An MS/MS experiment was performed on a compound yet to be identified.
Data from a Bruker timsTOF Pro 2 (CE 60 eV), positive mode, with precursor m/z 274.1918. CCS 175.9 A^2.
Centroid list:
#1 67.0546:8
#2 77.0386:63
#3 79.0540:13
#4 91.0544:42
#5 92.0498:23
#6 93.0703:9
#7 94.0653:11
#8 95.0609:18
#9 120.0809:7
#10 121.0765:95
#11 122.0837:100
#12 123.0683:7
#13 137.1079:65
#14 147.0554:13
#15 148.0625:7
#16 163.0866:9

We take [M+H]+, so the intact neutral weighs 274.1918 - 1.0073 = 273.1845 Da.
Candidates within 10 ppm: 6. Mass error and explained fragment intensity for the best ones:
C16H23N3O +1.5 ppm, 100%
C13H24FN3O2 -2.7 ppm, 47%
C14H28NO2P -4.5 ppm, 51%
C9H20FN9 +7.2 ppm, 97%
C16H23N3O and C9H20FN9 tie on the fragments. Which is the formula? C16H23N3O (+1.5 ppm, RDBE 7).
Explaining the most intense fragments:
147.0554 C8H7N2O+, loss of C8H17N
137.1079 C8H13N2+, loss of C8H11NO
122.0837 C7H10N2+, loss of C9H14NO
121.0765 C7H9N2+, loss of C9H15NO
95.0609 C5H7N2+, loss of C11H17NO
92.0498 C6H6N+, loss of C10H18N2O
91.0544 C7H7+, loss of C9H17N3O
79.0540 C6H7+, loss of C10H17N3O
77.0386 C6H5+, loss of C10H19N3O
Product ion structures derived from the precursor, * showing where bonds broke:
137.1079 *Nc1ccc(C(C)C)nc1
95.0609 *Nc1ccc(*)nc1
91.0544 *C1CC2CC(*)C2C1
Solution: 6-amino-N-[6-(propan-2-yl)pyridin-3-yl]bicyclo[3.2.0]heptane-3-carboxamide (C16H23N3O), SMILES C1C(C(=O)Nc2ccc(C(C)C)nc2)CC2CC(N)C12.
